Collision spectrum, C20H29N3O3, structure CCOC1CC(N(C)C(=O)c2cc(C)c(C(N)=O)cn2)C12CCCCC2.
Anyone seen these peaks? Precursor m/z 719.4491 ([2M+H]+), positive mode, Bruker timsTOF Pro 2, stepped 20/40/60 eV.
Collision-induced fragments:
mz,intensity
79.054,39
85.064,48
93.071,62
121.102,177
139.112,24
167.144,168
194.093,160
314.188,54
360.228,999
